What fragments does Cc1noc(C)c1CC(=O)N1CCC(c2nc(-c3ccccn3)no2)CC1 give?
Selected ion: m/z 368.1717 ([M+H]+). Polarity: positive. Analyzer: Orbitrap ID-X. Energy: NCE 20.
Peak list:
368.171 = 100 C19H22N5O3+
231.124 = 15 C12H15N4O+
138.055 = 3 C7H8NO2+
